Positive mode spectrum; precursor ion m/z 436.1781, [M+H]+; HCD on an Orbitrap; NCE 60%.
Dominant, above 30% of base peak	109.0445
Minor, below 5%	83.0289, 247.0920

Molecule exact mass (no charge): 435.1707. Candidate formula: C23H22FN5O3. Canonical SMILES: Nc1nonc1C(=O)NCCNCc1c(OCc2ccccc2F)ccc2ccccc12.
